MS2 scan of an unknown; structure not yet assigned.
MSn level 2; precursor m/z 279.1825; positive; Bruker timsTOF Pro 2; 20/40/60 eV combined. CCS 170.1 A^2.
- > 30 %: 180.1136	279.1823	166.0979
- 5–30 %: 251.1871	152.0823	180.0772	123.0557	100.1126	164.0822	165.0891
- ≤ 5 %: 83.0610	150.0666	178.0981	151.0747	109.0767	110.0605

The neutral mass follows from [M+H]+ as 279.1825 - 1.0073 = 278.1752 Da.
Tolerance 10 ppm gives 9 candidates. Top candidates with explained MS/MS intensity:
C14H22N4O2 +3.4 ppm, 98%
C14H30OS2 +5.1 ppm, 10%
C9H23ClN8 +6.5 ppm, 47%
C13H26O6 +8.2 ppm, 10%
The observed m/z 251.1871 matches C13H23N4O+, which is contained in C14H22N4O2 and absent from C9H23ClN8.
Fragment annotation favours C14H22N4O2, with a +3.4 ppm error and RDBE of 6.
Interpretation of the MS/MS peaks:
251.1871 C13H23N4O+, loss of carbon monoxide (CO)
180.1136 C9H14N3O+, loss of C5H9NO
180.0772 C8H10N3O2+, loss of C6H13N
166.0979 C8H12N3O+, loss of C6H11NO
164.0822 C8H10N3O+, loss of C6H13NO
152.0823 C7H10N3O+, loss of C7H13NO
123.0557 C6H7N2O+, loss of C8H16N2O
100.1126 C6H14N+, loss of C8H9N3O2
83.0610 C4H7N2+, loss of C10H16N2O2
We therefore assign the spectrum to C1C(=O)N(CC(C)C)CCN1c1nc(C)cc(OC)n1, a compound of formula C14H22N4O2.
